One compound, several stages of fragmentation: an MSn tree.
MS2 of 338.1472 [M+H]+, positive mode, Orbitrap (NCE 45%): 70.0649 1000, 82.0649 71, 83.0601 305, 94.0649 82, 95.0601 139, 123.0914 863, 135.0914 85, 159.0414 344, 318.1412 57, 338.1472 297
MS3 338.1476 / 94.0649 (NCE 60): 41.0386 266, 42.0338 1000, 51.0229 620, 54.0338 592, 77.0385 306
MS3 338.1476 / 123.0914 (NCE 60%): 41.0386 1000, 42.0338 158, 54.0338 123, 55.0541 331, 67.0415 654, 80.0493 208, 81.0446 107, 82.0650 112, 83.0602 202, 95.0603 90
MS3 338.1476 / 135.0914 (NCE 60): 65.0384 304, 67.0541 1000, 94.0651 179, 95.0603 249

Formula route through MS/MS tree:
C17H19F3N3O+, minus C11H11F3N2O gives C6H8N+
C17H19F3N3O+, minus C10H8F3NO gives C7H11N2+
C17H19F3N3O+, minus C9H8F3NO gives C8H11N2+
formula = C17H18F3N3O
smiles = Cc1nccn1CC1CN(C(=O)Cc2cccc(C(F)(F)F)c2)C1
